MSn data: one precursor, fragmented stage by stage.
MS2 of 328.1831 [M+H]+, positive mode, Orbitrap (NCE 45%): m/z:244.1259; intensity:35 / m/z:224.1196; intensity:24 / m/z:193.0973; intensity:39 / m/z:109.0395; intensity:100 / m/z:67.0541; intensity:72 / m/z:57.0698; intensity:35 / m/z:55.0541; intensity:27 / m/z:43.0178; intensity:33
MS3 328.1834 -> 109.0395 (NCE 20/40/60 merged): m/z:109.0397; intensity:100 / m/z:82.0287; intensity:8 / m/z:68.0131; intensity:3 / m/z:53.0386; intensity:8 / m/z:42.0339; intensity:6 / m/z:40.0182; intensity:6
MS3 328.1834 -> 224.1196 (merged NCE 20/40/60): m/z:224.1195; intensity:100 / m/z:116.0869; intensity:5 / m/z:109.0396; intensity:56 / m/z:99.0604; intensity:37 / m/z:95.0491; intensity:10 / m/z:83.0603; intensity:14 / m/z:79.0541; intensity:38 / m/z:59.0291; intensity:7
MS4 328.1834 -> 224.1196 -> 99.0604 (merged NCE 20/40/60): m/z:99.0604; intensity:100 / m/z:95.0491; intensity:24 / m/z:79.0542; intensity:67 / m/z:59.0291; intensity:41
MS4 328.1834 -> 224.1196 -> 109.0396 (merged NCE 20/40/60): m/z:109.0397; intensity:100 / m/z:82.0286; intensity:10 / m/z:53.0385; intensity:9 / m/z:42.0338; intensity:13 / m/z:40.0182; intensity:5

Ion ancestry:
C16H24F2N3O2+ -(C11H19F2NO)-> C5H5N2O+
C16H24F2N3O2+ -(C5H9FO)-> C11H15FN3O+ -(C5H7N3O)-> C6H8F+
C16H24F2N3O2+ -(C5H9FO)-> C11H15FN3O+ -(C6H10FN)-> C5H5N2O+
FORMULA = C16H23F2N3O2
SMILES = C1COCCC1n1ncc(C(=O)NC2CCC(F)(F)CC2)c1C
